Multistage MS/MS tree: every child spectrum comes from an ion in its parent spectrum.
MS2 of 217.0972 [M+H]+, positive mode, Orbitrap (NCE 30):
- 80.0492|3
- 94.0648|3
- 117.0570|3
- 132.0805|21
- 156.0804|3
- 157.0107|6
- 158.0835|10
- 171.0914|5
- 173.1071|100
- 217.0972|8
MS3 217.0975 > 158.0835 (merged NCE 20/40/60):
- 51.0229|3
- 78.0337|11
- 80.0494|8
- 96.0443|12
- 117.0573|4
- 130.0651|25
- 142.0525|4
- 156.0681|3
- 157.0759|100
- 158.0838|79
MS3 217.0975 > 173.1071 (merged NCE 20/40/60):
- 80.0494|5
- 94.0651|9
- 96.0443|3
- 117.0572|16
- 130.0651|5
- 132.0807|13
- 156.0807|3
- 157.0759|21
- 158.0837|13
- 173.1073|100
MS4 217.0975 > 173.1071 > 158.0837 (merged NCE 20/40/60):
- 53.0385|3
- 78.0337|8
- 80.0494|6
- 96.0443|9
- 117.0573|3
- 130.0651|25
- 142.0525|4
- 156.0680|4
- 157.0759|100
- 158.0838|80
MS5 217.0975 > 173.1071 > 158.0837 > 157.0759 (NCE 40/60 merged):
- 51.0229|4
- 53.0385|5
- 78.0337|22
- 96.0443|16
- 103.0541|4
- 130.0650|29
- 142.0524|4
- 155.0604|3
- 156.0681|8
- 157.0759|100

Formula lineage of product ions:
C12H13N2O2+ -(C2H3O2)-> C10H10N2+
C12H13N2O2+ -(CO2)-> C11H13N2+ -(CH3)-> C10H10N2+ -(H)-> C10H9N2+
1. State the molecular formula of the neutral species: C12H12N2O2
2. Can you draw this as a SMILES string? c1ccc(-n2c(C)cc(C(=O)O)c2C)nc1
